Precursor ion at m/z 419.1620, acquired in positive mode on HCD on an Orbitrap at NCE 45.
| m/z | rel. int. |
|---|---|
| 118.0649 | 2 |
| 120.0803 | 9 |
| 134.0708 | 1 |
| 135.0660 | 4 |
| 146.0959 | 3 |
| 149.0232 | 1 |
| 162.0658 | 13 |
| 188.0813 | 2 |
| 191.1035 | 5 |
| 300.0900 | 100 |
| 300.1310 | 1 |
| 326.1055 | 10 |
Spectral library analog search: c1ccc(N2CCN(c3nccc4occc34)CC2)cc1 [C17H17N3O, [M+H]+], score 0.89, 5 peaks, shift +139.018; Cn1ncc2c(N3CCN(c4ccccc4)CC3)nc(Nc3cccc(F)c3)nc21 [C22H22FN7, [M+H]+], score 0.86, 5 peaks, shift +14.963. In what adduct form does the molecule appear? [M+H]+. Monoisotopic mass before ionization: 418.1560. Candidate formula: C24H23ClN4O. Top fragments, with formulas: 326.1055 C18H17ClN3O+; 300.0900 C16H15ClN3O+; 162.0658 C8H8N3O+; 120.0803 C8H10N+. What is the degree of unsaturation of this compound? 15. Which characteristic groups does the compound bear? ketone, aniline nitrogen, benzene ring, piperazine, pyrimidine, aryl chloride. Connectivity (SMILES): c12cnc(N3CCN(c4ccccc4)CC3)nc1CC(c1cccc(Cl)c1)CC2=O.
